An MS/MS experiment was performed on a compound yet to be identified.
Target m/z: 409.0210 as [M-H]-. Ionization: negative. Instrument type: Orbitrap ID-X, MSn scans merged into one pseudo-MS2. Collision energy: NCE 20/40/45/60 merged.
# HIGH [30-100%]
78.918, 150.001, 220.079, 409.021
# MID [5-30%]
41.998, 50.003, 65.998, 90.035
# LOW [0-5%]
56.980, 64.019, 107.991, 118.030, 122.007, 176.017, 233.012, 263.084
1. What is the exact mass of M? 410.0300
2. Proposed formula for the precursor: C17H18BrN2O3S-
3. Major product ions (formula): 220.079 C12H14NOS-, 150.001 C7H4NOS-, 78.918 Br-
4. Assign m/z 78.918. Br-
5. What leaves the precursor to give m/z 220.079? C5H4BrNO2
6. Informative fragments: 78.918 = bromide, 41.998 = cyanate
7. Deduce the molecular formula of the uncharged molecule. C17H19BrN2O3S
8. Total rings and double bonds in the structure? 9
9. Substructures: amide; furan; thiophene; aryl bromide
10. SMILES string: CCCC1CCc2c(sc(NC(=O)c3ccc(Br)o3)c2C(N)=O)C1
